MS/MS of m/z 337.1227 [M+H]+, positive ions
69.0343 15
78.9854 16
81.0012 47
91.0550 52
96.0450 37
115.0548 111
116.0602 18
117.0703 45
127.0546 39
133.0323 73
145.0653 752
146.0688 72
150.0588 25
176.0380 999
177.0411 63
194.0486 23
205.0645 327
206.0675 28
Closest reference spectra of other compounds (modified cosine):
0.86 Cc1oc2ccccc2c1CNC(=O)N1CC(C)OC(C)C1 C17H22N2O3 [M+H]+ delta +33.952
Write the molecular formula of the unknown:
C16H20N2O4S
In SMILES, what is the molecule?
Cc1c(CNC(=O)N2CCC(S(C)(=O)=O)C2)oc2ccccc12
Instrument:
Bruker timsTOF Pro 2
Energy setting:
20/40/60 eV combined
Collision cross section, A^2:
178.5
